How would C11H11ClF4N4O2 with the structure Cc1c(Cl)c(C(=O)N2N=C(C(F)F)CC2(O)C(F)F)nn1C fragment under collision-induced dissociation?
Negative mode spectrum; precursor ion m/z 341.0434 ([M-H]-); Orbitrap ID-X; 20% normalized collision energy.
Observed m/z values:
273.0237=100
341.0426=53 [C11H10ClF4N4O2-]
167.0228=15 [C5H3F4N2-]
301.0302=11 [C11H8ClF2N4O2-]
321.0364=10 [C11H9ClF3N4O2-]
265.0537=5 [C11H7F2N4O2-]
118.0102=4
